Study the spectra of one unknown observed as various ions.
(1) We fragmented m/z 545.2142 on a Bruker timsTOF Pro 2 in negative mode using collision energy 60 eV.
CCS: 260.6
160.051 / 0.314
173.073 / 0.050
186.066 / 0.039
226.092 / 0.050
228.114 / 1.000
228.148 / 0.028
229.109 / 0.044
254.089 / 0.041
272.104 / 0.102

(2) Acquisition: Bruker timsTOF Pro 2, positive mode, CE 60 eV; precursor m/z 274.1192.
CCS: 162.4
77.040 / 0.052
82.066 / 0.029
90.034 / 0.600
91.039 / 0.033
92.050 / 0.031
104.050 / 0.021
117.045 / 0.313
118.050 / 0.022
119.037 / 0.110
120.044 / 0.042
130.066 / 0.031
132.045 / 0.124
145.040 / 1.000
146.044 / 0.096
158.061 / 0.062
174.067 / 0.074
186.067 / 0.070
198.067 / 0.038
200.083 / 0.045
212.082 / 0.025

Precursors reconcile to 273.1107 from 545.2142 as [2M-H]-, 273.1119 from 274.1192 as [M+H]+.
- Give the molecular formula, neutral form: C14H15N3O3
- Note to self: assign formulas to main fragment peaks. from the [2M-H]- precursor, 272.104 C14H14N3O3-; 228.114 C13H14N3O-; 186.066 C10H8N3O-; 173.073 C10H9N2O-; 160.051 C8H6N3O-
- Structural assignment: O=C(O)C1CCN(c2nc3ccccc3c(=O)[nH]2)CC1
- Identity: 1-(4-oxo-3,4-dihydroquinazolin-2-yl)piperidine-4-carboxylic acid
